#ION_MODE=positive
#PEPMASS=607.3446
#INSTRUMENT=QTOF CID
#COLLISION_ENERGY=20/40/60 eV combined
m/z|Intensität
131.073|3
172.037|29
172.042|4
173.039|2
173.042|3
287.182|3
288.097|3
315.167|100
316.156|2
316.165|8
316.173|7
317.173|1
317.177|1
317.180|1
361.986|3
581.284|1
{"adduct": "[2M+Na]+", "neutral_mass": "292.1787", "formula": "C16H24N2O3", "precursor_ion": "C32H48N4NaO6+", "fragments": "315.167 C16H24N2NaO3+, 172.037 C8H7NNaO2+", "smiles": "Cc1cc(C)c(C(=O)NC(C)CCC2CCCO2)c(=O)[nH]1", "name": "4,6-dimethyl-2-oxo-N-[4-(oxolan-2-yl)butan-2-yl]-1,2-dihydropyridine-3-carboxamide"}
